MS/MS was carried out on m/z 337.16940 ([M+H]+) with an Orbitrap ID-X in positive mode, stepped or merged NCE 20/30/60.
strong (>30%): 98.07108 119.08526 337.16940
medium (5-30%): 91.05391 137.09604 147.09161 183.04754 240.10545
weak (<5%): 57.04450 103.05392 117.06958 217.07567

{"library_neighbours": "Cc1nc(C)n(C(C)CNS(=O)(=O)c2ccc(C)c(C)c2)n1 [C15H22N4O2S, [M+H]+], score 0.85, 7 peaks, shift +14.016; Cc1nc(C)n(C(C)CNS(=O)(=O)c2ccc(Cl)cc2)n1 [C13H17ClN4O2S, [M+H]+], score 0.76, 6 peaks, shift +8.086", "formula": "C16H24N4O2S", "smiles": "Cc1cc(C)c(S(=O)(=O)NCC(C)n2nc(C)nc2C)c(C)c1"}
